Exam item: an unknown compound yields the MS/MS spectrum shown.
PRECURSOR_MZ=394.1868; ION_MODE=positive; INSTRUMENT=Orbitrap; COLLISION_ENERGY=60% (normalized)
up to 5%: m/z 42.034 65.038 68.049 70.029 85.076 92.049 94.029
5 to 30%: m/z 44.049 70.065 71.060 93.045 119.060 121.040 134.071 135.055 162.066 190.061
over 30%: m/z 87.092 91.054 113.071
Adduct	[M+H]+
Formula	C21H23N5O3
Smiles	Cn1cc(NC(=O)N2CCN(C(=O)Cc3ccccc3)CC2)c(-c2ccco2)n1
